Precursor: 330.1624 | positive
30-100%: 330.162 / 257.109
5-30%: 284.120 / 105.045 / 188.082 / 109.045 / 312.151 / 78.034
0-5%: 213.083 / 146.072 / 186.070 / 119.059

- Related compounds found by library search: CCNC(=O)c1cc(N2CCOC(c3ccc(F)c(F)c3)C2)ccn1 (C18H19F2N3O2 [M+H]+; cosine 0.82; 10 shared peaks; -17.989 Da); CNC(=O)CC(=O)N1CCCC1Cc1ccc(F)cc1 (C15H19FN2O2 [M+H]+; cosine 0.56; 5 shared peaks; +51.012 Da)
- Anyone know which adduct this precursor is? [M+H]+
- Formulas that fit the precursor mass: C12H28ClN3O3S (+3.4 ppm), C18H20FN3O2 (+3.5 ppm), C15H24FN3O2S (-6.7 ppm), C13H20F5N3O (+7.5 ppm), C8H24FN9S2 (-8.8 ppm); 40 CHNOPSFCl formulas within 10 ppm
- Neutral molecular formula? C18H20FN3O2
- Diagnostic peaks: 109.045 = fluorobenzyl
- Putative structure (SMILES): CCNC(=O)c1cc(N2CCOC(c3ccc(F)cc3)C2)ccn1
- Common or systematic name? N-ethyl-4-[2-(4-fluorophenyl)morpholin-4-yl]pyridine-2-carboxamide
- Which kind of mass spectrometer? Bruker timsTOF Pro 2
- Collision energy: 20/40/60 eV combined
- Collision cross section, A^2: 181.8
